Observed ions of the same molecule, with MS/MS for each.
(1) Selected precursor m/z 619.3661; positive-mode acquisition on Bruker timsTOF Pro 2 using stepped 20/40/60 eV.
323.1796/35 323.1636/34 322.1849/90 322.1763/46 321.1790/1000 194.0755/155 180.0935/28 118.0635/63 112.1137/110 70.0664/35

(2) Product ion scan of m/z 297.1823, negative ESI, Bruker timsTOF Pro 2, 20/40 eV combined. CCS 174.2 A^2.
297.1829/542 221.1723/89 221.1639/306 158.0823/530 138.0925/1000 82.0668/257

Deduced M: 298.1884 from 619.3661 as [2M+Na]+; 298.1896 from 297.1823 as [M-H]-.
Question: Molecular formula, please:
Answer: C15H26N2O4
Question: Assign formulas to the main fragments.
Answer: from the [2M+Na]+ precursor, 321.1790 C15H26N2NaO4+; 118.0635 C6H9NNa+; 112.1137 C7H14N+; 70.0664 C4H8N+
Question: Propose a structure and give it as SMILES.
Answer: C(=O)(O)C1(COC)CCCN1C(=O)CN1CCC(C)CC1
Question: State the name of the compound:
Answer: 2-(methoxymethyl)-1-[2-(4-methylpiperidin-1-yl)acetyl]pyrrolidine-2-carboxylic acid
